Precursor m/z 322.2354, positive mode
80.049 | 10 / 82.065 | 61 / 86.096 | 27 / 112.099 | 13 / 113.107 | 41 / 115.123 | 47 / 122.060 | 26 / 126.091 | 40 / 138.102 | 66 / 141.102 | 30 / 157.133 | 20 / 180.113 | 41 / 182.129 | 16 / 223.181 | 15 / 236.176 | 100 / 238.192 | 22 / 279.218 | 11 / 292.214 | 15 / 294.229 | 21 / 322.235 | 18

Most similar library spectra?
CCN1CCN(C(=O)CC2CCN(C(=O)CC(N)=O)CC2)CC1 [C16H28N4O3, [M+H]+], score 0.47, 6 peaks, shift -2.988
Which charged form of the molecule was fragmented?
[M+H]+
Which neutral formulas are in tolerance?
C15H27N7O (+1.3 ppm), C12H28FN7O2 (-2.3 ppm), C15H35N3S2 (+2.8 ppm), C13H32N5O2P (-3.9 ppm), C14H32ClN5O (-4.4 ppm); 7 CHNOPSFCl formulas within 5 ppm
Molecular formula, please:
C15H27N7O
RDBE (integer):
6
Which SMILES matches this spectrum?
CCN1CCN(C(=O)CC2CCN(c3nnnn3C)CC2)CC1
Which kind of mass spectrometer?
Orbitrap ID-X
CE:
30% (normalized)
